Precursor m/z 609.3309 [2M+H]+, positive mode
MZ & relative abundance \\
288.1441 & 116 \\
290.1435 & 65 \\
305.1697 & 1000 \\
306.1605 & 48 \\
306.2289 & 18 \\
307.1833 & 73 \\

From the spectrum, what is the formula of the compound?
C17H24N2OS
Annotate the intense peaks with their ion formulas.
305.1697 C17H25N2OS+; 290.1435 C16H22N2OS+
Which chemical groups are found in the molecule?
amide, primary amine, thioether, benzene ring, piperidine
Can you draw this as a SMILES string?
NCCC1CCCCN1C(=O)C1CCSc2ccccc21
Which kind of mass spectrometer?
Bruker timsTOF Pro 2
CE:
40 eV
Collision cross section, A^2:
237.8
